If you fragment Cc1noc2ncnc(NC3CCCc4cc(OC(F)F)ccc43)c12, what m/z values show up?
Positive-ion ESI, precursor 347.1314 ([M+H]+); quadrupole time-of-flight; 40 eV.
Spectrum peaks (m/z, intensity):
**high** 107.0247; 197.0780
**mid** 124.0517; 129.0709; 147.0813; 149.0774; 151.0623; 157.0682
**low** 79.0299
